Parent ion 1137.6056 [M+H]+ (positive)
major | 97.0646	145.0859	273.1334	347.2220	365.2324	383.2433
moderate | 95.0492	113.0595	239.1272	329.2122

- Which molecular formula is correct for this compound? C55H92O24
- Composition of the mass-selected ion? C55H93O24+
- Note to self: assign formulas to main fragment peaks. 383.2433 C21H35O6+, 365.2324 C21H33O5+, 347.2220 C21H31O4+
- Predicted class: Lipids and lipid-like molecules > Steroids and steroid derivatives > Steroidal glycosides
- What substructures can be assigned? alcohol, methoxy, glycoside, steroid-type tetracycle
- Please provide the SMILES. COC1CC(OC2CCC3(C)C(=CCC4(O)C3C(O)C(O)C3(C)C(C(C)O)CCC43O)C2)OC(C)C1OC1CC(OC)C(OC2CC(OC)C(OC3OC(C)C(OC4OC(CO)C(O)C(O)C4O)C(OC)C3O)C(C)O2)C(C)O1
- Has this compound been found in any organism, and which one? Hoya carnosa
- MS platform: Orbitrap ID-X
- Collision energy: NCE 15%
